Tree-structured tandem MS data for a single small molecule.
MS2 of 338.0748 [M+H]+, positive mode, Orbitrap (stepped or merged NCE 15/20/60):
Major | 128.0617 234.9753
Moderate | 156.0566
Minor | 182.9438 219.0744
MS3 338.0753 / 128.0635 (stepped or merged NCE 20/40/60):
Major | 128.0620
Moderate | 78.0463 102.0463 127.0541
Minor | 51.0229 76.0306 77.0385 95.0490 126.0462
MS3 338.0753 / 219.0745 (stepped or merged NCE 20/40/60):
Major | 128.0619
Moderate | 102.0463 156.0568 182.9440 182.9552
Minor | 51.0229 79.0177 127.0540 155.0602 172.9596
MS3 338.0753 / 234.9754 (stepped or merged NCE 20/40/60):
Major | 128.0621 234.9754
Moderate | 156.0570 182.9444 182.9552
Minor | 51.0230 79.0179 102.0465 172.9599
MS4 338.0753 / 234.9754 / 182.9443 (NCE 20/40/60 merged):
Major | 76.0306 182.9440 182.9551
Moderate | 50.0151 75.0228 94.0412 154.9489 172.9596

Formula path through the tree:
C16H21BrNO2+, minus C5H13NO gives C11H8BrO+, minus C4H4 gives C7H4BrO+
Give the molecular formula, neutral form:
C16H20BrNO2
Tentative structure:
CCOCCCNCc1ccc(-c2ccc(Br)cc2)o1
